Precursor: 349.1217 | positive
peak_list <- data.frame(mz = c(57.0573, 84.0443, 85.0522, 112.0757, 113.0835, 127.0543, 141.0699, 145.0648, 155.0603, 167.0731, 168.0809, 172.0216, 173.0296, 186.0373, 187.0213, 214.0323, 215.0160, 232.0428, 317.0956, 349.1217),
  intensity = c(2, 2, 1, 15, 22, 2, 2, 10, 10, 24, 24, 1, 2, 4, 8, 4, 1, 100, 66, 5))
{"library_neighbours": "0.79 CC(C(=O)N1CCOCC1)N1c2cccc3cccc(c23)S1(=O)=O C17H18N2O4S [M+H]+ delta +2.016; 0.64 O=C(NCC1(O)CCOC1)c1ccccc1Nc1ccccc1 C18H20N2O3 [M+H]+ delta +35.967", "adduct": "[M+H]+", "formula": "C17H20N2O4S", "precursor_ion": "C17H21N2O4S+", "smiles": "COCCCNC(=O)C(C)N1c2cccc3cccc(c23)S1(=O)=O", "instrument": "Orbitrap ID-X", "collision_energy": "NCE 20/30/60 merged"}
